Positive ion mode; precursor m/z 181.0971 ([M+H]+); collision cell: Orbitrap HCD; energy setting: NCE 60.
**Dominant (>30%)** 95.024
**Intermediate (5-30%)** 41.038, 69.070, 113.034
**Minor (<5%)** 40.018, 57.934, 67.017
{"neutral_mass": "180.0899", "formula": "C9H12N2O2", "fragments": "113.034 C4H5N2O2+; 95.024 C4H3N2O+; 69.070 C5H9+; 41.038 C3H5+", "smiles": "O=C(O)c1ccnn1C1CCCC1"}
